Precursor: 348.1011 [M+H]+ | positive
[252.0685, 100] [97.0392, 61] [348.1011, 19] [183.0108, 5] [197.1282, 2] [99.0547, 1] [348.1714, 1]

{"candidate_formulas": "C14H19F2N3OS2 (+0.2 ppm), C16H17N3O4S (-0.4 ppm), C24H13NO2 (-2.3 ppm); 43 CHNOPSFCl formulas within 5 ppm", "formula": "C16H17N3O4S", "precursor_ion": "C16H18N3O4S+", "smiles": "CC(=O)c1ccc(S(=O)(=O)N2CCC(Oc3ncccn3)C2)cc1", "instrument": "Orbitrap ID-X", "collision_energy": "NCE 15"}
